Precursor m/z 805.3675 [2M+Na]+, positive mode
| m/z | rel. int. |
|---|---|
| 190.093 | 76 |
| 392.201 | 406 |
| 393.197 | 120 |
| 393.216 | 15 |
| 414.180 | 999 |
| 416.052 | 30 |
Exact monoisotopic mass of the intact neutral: 391.1896
Elemental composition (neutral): C23H25N3O3
Determine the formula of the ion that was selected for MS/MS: C46H50N6NaO6+
Which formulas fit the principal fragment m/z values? 414.180 C23H25N3NaO3+
MS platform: Bruker timsTOF Pro 2
Which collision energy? 40 eV
Collision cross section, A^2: 257.0
